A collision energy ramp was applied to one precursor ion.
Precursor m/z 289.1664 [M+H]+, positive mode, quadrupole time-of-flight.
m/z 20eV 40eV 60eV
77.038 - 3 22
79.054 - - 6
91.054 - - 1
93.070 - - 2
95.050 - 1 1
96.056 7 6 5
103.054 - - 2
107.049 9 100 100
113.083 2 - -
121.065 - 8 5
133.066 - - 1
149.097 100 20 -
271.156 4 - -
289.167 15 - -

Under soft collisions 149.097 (C10H13O+) leads; under hard collisions 107.049 (C7H7O+) leads.
{"fragments": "149.097 C10H13O+, 107.049 C7H7O+, 77.038 C6H5+", "formula": "C15H20N4O2", "smiles": "CC(NC(=O)C(C)(C)Cc1ccc(O)cc1)c1nc[nH]n1", "name": "3-(4-hydroxyphenyl)-2,2-dimethyl-N-[1-(1H-1,2,4-triazol-3-yl)ethyl]propanamide"}
